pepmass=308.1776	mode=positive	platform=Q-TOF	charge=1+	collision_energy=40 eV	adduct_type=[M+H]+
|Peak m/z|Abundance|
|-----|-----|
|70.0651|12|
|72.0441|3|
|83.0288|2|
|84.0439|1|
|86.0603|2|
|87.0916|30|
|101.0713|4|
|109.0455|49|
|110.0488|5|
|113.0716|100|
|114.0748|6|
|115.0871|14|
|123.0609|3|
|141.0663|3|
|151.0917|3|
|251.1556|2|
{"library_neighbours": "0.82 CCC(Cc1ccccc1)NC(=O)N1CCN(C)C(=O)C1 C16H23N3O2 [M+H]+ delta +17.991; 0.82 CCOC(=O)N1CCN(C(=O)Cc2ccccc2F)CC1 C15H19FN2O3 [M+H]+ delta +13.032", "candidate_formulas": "C13H23F2N3O3 (-1.4 ppm), C16H22FN3O2 (+2.3 ppm), C11H22F5N3O (+6.6 ppm), C13H26FN3O2S (-8.6 ppm); 15 CHNOPSFCl formulas within 10 ppm", "formula": "C16H22FN3O2", "fragments": "113.0716 C5H9N2O+; 109.0455 C7H6F+; 87.0916 C4H11N2+", "rdbe": "7", "groups": "lactam; urea; benzene ring; piperazine; aryl fluoride", "smiles": "CC1CN(C(=O)NCC(C)(C)c2cccc(F)c2)CC(=O)N1"}
